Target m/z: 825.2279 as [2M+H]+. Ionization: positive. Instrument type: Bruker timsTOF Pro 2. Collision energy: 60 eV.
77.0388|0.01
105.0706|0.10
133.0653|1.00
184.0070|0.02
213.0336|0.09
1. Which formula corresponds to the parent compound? C21H20N2O5S
2. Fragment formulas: 133.0653 C9H9O+; 105.0706 C8H9+
3. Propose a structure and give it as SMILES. O=C(NC1CCOc2ccccc21)c1cccc(S(=O)(=O)NCc2ccco2)c1
4. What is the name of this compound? N-(3,4-dihydro-2H-1-benzopyran-4-yl)-3-{[(furan-2-yl)methyl]sulfamoyl}benzamide
